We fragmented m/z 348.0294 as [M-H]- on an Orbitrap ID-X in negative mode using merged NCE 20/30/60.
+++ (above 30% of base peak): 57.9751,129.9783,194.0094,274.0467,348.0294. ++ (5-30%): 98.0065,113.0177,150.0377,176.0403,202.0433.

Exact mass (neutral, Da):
349.0377
Identify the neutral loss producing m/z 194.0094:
C6H6N2OS
What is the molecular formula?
C15H15N3OS3
Elucidated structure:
Cc1csc(SCC(=O)Nc2sc3c(c2C#N)CCCC3)n1
Molecule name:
N-(3-cyano-4,5,6,7-tetrahydro-1-benzothiophen-2-yl)-2-[(4-methyl-1,3-thiazol-2-yl)sulfanyl]acetamide
